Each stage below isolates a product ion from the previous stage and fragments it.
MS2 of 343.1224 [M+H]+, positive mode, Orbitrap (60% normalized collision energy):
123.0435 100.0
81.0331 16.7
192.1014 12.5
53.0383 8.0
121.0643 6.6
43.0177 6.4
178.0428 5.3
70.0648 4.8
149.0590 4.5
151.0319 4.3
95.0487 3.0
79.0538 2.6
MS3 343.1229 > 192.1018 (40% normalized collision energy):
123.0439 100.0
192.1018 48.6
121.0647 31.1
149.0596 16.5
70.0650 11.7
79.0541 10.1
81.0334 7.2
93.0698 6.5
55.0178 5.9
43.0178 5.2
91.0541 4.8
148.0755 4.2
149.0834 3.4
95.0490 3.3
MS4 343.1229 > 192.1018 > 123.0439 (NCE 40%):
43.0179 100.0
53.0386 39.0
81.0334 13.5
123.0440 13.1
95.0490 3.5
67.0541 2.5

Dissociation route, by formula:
C17H19N4O2S+ -(C6H5N3S)-> C11H14NO2+ -(C4H7N)-> C7H7O2+
Formula	C17H18N4O2S
Smiles	Cc1cc(C(=O)N2CCN(c3ncnc4ccsc34)CC2)c(C)o1
